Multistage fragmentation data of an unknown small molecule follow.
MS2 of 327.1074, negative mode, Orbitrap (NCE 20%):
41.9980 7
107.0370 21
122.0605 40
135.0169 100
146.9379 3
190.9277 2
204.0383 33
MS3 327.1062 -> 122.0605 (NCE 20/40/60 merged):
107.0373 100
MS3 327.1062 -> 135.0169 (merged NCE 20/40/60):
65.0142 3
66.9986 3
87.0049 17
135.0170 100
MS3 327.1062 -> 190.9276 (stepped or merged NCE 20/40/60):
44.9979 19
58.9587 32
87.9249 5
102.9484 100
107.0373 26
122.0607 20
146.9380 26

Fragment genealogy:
C14H14F3N4O2- -(C7H6F3N3O)-> C7H8NO-
C14H14F3N4O2- -(C10H12N2O2)-> C4H2F3N2-
{"adduct": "[M-H]-", "formula": "C14H15F3N4O2", "smiles": "COc1cccc(NC(=O)NCCn2ccc(C(F)(F)F)n2)c1"}
